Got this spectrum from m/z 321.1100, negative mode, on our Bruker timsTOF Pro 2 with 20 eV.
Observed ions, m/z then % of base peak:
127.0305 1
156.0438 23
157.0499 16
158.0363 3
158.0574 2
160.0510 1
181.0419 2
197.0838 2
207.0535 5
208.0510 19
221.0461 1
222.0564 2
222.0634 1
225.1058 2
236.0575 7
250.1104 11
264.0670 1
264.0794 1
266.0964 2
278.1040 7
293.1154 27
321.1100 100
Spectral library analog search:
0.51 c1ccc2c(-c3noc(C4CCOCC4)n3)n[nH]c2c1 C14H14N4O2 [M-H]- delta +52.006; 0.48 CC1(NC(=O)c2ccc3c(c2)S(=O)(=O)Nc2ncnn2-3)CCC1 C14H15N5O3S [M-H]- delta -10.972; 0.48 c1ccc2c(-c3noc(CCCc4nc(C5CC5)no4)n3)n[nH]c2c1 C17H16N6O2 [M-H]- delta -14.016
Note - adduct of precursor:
[M-H]-
Q: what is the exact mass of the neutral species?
322.1178
Molecular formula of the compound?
C16H14N6O2
Which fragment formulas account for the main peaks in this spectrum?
293.1154 C15H13N6O-
Tentative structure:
CCCn1nc(-c2nc(-c3n[nH]c4ccccc34)no2)ccc1=O
